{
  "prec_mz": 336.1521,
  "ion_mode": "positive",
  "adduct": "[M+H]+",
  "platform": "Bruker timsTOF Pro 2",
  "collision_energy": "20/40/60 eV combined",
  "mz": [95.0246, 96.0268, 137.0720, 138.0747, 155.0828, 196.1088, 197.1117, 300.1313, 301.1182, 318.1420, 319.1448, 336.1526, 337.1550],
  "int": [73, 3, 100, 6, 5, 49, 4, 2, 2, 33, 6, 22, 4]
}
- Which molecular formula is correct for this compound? C17H19F2N3O2
- Proposed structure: CC(C)n1cnc(C(=O)N2CC(O)CC2c2ccc(F)c(F)c2)c1
